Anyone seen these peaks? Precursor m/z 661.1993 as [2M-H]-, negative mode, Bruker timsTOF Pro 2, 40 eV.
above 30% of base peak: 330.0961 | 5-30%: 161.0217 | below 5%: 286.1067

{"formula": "C15H16F3NO4"}
